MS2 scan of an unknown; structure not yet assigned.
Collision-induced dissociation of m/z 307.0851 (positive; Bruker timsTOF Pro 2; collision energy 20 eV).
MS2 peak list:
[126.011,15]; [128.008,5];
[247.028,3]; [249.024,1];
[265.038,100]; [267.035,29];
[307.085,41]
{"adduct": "[M+H]+", "neutral_mass": "306.0771", "precursor_ion": "C15H16ClN2O3+", "fragments": "265.038 C12H10ClN2O3+; 247.028 C12H8ClN2O2+; 126.011 C6H5ClN+", "neutral_losses": "C3H6 (propene) to 265.038", "formula": "C15H15ClN2O3", "rdbe": "9", "groups": "ester, pyridine, aryl chloride", "smiles": "CC(C)OC(=O)c1ccn(Cc2ccc(Cl)cn2)c(=O)c1"}
